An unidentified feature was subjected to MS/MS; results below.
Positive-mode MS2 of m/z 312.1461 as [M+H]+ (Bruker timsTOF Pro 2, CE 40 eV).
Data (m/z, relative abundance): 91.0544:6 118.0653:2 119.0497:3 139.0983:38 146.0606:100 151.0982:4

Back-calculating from [M+H]+, 312.1461 - 1.0073 yields a neutral mass of 311.1388 Da.
For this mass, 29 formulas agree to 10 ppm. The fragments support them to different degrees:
C16H17N5O2 +1.9 ppm, 100%
C11H18ClN9 +4.7 ppm, 100%
C15H21NO6 +6.2 ppm, 100%
C11H15F2N9 -9.7 ppm, 100%
Candidates C16H17N5O2 and C11H18ClN9 explain the spectrum equally; C16H17N5O2 is correct (+1.9 ppm, RDBE 11).
With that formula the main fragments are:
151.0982 C7H11N4+, loss of C9H7NO2
146.0606 C9H8NO+, loss of C7H10N4O
139.0983 C6H11N4+, loss of C10H7NO2
91.0544 C7H7+, loss of C9H11N5O2; benzyl/tropylium
Assigned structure Cn1c(NC(=O)CN2Cc3ccccc3C2=O)nnc1C1CC1; molecular formula C16H17N5O2.
